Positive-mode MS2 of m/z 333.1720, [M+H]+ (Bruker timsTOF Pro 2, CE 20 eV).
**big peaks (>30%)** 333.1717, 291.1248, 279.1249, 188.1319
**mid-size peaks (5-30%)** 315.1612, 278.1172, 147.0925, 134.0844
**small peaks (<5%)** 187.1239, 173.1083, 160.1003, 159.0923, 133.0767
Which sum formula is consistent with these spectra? C20H20N4O. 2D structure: Cc1nc(C(=O)N2CCN(CC3CC3)c3ccccc32)ccc1C#N.
